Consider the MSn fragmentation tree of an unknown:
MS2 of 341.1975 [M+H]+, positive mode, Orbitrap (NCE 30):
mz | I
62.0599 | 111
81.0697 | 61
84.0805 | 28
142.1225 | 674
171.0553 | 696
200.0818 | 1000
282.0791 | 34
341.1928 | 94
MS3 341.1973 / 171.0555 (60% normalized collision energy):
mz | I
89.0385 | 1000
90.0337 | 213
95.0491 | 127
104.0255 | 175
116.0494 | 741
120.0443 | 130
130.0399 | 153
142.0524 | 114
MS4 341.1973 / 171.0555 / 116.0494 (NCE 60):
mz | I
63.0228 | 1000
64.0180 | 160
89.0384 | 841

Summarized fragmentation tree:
C19H25N4O2+, minus C9H18N2O gives C10H7N2O+, minus C2HNO gives C8H6N+
Candidate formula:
C19H24N4O2
Output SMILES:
C1COC2(CCCC2)CN1C(=O)Nc1cn(C)nc1-c1ccccc1
